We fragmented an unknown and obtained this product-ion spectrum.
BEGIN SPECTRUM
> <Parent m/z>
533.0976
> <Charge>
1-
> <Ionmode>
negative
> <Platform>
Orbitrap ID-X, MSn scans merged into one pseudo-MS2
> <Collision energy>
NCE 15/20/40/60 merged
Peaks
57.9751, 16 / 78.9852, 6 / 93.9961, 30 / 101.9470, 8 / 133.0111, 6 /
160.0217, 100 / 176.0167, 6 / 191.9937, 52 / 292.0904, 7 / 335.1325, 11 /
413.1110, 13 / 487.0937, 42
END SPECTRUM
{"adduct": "[M+HCOO]-", "formula": "C22H24N4O3S3", "groups": "amide; aniline nitrogen; sulfonamide; thioether; benzene ring; piperazine; thiazole", "smiles": "CS(=O)(=O)N1CCN(c2ccccc2NC(=O)CSc2nc(-c3ccccc3)cs2)CC1"}
